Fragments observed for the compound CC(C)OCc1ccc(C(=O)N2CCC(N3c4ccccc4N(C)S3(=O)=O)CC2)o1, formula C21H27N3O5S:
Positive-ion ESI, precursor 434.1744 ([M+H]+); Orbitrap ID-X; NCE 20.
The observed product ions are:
small peaks	109.028; 119.060; 227.081; 228.113; 248.128; 292.075
mid-size peaks	81.033; 159.091; 162.091; 167.070; 190.086; 250.144; 282.160; 310.155; 434.174
big peaks	187.123; 374.116
